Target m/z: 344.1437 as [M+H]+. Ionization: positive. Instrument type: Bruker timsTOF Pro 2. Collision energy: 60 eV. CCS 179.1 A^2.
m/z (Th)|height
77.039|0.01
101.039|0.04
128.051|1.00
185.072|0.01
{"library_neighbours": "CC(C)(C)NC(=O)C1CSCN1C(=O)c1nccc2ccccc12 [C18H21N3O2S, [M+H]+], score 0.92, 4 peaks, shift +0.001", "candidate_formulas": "C12H27Cl2N5S (0.0 ppm), C23H18FNO (-2.4 ppm), C18H21N3O2S (+2.8 ppm), C15H20ClF2N5 (-3.2 ppm), C20H19F2NO2 (-5.7 ppm); 61 CHNOPSFCl formulas within 10 ppm", "formula": "C18H21N3O2S", "precursor_ion": "C18H22N3O2S+", "rdbe": "10", "smiles": "CC(C)N(C)C(=O)C1CSCN1C(=O)c1ccc2ccccc2n1"}
